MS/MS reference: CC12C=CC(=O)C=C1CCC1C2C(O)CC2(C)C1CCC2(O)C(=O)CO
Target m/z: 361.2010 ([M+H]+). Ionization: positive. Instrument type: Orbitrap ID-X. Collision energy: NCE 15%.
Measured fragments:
121.0642/0.15
135.0801/0.09
147.0800/1.00
161.0956/0.10
165.0907/0.08
171.0802/0.24
173.0958/0.39
223.1115/0.20
225.0160/0.13
237.1272/0.10
239.1431/0.10
263.1427/0.09
265.1588/0.23
267.1745/0.11
277.1588/0.10
279.1748/0.24
289.1591/0.27
307.1696/0.44
325.1799/0.39
343.1902/0.79
